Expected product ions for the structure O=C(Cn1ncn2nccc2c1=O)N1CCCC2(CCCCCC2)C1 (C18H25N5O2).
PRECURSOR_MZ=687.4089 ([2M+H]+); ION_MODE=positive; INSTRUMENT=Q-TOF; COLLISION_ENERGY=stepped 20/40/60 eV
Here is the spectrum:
S (30-100%):
168.174 [C11H22N+] 344.209 [C18H26N5O2+]
M (5-30%):
149.047 [C6H5N4O+] 177.045
W (0-5%):
169.181 [C11H23N+]
